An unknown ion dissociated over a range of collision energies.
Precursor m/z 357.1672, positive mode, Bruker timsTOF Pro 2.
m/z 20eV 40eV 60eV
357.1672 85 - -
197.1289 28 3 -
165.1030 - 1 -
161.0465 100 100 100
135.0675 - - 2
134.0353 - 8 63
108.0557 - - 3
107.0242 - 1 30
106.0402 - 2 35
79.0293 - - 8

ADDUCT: [M+H]+
FRAGMENTS: 197.1289 C10H17N2O2+, 161.0465 C7H5N4O+, 107.0242 C5H3N2O+
FORMULA: C17H20N6O3
SMILES: COCCn1cc(C2OCCC2C(=O)Nc2ccc3nncn3c2)cn1
